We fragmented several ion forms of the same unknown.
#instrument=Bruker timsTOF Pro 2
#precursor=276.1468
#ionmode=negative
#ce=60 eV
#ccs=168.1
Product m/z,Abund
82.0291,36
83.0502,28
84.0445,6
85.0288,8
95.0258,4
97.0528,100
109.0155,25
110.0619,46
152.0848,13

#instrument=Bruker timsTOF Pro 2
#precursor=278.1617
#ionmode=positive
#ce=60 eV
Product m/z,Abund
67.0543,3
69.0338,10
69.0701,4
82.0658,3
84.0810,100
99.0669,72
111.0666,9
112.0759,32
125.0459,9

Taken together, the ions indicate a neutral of 277.1541 from 276.1468 as [M-H]-; 277.1544 from 278.1617 as [M+H]+.
Formula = C13H19N5O2
Fragments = from the [M+H]+ precursor, 112.0759 C6H10NO+, 111.0666 C4H7N4+, 99.0669 C3H7N4+, 84.0810 C5H10N+, 69.0338 C4H5O+
Smiles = Cn1ncnc1NC(=O)C1CCCN(C(=O)C2CC2)C1
